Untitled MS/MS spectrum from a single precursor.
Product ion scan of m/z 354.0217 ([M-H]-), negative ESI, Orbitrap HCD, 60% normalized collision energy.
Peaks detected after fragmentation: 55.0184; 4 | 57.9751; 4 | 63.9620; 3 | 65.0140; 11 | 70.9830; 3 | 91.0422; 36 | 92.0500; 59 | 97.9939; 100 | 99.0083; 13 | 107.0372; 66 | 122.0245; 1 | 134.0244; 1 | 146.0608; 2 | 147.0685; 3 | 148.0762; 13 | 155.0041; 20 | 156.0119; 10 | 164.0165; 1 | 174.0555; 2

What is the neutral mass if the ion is [M-H]-? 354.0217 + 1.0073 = 355.0290 Da.
5 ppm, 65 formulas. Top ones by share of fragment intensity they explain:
C7H11F5N5O2PS -0.4 ppm, 100%
C12H15ClFNO6S -0.8 ppm, 97%
C10H11F2N3O7S +1.1 ppm, 100%
C13H13N3O5S2 -1.9 ppm, 100%
Coverage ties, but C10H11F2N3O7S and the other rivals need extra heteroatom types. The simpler C13H13N3O5S2 is right (-1.9 ppm; RDBE 9).
Fragment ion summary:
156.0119 C6H6NO2S-, loss of C7H6N2O3S
155.0041 C6H5NO2S-, loss of C7H7N2O3S
148.0762 C9H10NO-, loss of C4H2N2O4S2
99.0083 C4H3O3-, loss of C9H9N3O2S2
97.9939 C3H2N2S-, loss of C10H10NO5S
92.0500 C6H6N-, loss of C7H6N2O5S2
91.0422 C6H5N-, loss of C7H7N2O5S2
Structural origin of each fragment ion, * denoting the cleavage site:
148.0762 *CCC(=O)Nc1ccc(*)cc1
99.0083 *C(=O)CCC(=O)O
97.9939 *Nc1nccs1
92.0500 *Nc1ccc(*)cc1
Likely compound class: Benzene and substituted derivatives / Benzenesulfonamides
Spectrum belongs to succinylsulfathiazole (C13H13N3O5S2); structure given as O=C(O)CCC(=O)Nc1ccc(S(=O)(=O)Nc2nccs2)cc1.
